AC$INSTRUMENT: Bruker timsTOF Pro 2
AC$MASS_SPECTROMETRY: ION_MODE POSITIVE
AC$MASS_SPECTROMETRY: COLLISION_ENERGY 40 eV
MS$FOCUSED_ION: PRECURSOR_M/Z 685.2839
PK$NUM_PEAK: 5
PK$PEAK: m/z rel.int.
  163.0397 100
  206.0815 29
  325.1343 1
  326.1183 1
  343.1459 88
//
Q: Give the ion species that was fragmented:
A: [2M+H]+
Q: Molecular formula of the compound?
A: C19H19FN2O3
Q: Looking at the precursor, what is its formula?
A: C38H39F2N4O6+
Q: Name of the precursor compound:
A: 1-(2,3-dihydro-1,4-benzodioxine-5-carbonyl)-2-(3-fluorophenyl)piperazine
Q: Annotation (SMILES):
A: O=C(c1cccc2c1OCCO2)N1CCNCC1c1cccc(F)c1
